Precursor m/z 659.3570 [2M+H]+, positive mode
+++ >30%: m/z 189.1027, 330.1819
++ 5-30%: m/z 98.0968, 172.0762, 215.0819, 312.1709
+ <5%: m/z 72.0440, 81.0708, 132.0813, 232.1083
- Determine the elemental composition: C18H23N3O3
- Propose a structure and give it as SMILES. Cc1ccc(-c2cc(CNC(=O)NC3CCC(O)CC3)on2)cc1
- Instrument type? Bruker timsTOF Pro 2
- Energy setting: 40 eV
- CCS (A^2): 269.0
